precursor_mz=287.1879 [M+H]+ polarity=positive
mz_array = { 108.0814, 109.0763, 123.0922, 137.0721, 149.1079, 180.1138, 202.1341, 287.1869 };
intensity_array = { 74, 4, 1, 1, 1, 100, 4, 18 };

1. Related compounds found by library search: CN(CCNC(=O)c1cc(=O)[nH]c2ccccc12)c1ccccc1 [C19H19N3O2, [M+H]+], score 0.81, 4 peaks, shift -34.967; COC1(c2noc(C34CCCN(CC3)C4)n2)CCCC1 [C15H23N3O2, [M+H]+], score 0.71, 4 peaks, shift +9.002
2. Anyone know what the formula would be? C16H22N4O
3. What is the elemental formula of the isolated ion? C16H23N4O+
4. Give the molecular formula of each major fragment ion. 180.1138 C9H14N3O+, 109.0763 C6H9N2+, 108.0814 C7H10N+
5. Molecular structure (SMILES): Cc1cncc(CN2CCOCC2c2c(C)n[nH]c2C)c1
6. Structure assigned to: 3-(3,5-dimethyl-1H-pyrazol-4-yl)-4-[(5-methylpyridin-3-yl)methyl]morpholine
7. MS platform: Bruker timsTOF Pro 2
8. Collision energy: 20 eV
